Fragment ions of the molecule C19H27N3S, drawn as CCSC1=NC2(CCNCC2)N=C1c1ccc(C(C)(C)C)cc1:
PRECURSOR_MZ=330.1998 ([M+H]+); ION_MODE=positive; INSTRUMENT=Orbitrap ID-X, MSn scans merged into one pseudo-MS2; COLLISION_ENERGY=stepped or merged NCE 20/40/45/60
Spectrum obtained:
s above 30% of base peak: m/z 268.1806 [C17H22N3+]	227.1542 [C15H19N2+]	212.1306 [C14H16N2+]	212.1183 [C13H14N3+]	211.1229 [C14H15N2+]	197.1072 [C13H13N2+]	171.0916
m 5-30%: m/z 272.1467 [C17H22NS+]	269.1885 [C17H23N3+]	188.0527	184.0869	130.0650
